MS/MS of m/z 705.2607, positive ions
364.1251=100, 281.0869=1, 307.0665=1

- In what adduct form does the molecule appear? [2M+Na]+
- Neutral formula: C16H18F3N3O2
- Proposed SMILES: O=C(CNC(=O)NC1CC1)NC1CC1c1ccccc1C(F)(F)F
- Instrument: Bruker timsTOF Pro 2
- Which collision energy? 40 eV
- Collision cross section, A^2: 252.5
